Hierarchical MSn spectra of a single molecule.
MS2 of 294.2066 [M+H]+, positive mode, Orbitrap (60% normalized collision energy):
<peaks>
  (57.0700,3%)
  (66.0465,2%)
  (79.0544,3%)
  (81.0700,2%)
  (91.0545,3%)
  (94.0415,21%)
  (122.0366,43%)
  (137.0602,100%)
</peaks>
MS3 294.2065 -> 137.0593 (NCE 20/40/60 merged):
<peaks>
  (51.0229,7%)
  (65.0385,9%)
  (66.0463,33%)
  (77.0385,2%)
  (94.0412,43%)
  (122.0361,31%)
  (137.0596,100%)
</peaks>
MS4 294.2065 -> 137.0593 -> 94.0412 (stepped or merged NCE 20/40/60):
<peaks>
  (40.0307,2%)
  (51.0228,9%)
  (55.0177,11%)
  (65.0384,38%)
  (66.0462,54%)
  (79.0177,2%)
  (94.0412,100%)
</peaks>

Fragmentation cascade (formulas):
C17H28NO3+ -(C9H19NO)-> C8H9O2+ -(C2H3O)-> C6H6O+
Question: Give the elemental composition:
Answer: C17H27NO3
Question: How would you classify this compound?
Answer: Methoxyphenols
Question: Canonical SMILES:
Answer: CCCCCCCCC(=O)NCc1ccc(O)c(OC)c1
Question: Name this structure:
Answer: Nonivamide
Question: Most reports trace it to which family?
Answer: Solanaceae
